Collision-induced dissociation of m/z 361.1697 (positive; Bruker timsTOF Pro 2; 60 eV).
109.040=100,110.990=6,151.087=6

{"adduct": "[M+H]+", "candidate_formulas": "C18H24N4O2S (+1.2 ppm), C16H31Cl2FO3 (-2.8 ppm), C15H30F2O3S2 (+5.5 ppm), C10H29ClN8S2 (-5.8 ppm), C14H26F2O8 (+7.9 ppm); 74 CHNOPSFCl formulas within 10 ppm", "formula": "C18H24N4O2S", "precursor_ion": "C18H25N4O2S+", "fragments": "151.087 C8H11N2O+; 110.990 C5H3OS+; 109.040 C5H5N2O+", "smiles": "Cc1cc(C(=O)N2CCC(NC(=O)c3ccsc3)CC2)nn1C(C)C"}
